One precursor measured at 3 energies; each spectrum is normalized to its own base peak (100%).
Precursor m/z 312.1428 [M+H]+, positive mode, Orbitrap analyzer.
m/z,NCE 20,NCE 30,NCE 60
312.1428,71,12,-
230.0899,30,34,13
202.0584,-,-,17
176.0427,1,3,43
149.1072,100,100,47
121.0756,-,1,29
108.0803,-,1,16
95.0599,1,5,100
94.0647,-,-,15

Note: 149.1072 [C9H13N2+] is the top peak at low CE, replaced by 95.0599 [C5H7N2+] once the energy is high.
Fragment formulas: 230.0899 C10H11F3N3+, 202.0584 C8H7F3N3+, 176.0427 C6H5F3N3+, 149.1072 C9H13N2+, 121.0756 C7H9N2+, 108.0803 C7H10N+, 95.0599 C5H7N2+, 94.0647 C6H8N+. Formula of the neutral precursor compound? C14H16F3N5. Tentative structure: Cn1cc(C2CCCCN2c2cc(C(F)(F)F)ncn2)cn1.
